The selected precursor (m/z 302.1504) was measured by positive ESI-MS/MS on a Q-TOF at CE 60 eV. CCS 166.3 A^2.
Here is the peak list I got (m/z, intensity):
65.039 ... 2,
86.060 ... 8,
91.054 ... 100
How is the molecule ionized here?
[M+H]+
Molecular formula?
C16H19N3O3
Which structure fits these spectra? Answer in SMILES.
CCC(C(=O)N1CCOCC1c1ncon1)c1ccccc1
